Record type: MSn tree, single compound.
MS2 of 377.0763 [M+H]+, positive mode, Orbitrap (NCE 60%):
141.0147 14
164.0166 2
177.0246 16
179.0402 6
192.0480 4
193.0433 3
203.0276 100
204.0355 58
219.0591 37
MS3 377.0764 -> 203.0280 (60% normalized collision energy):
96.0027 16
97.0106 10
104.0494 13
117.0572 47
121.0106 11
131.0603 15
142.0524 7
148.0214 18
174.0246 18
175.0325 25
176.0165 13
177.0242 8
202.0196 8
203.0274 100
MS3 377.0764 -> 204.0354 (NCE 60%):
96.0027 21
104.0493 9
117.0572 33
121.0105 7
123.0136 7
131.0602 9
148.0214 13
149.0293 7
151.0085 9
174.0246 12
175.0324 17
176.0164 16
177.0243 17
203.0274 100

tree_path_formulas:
C18H15F2N2O3S+ -(C8H7F2O2)-> C10H8N2OS+
formula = C18H14F2N2O3S
smiles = COc1cccc2sc(N3CC(OC(=O)c4c(F)cccc4F)C3)nc12
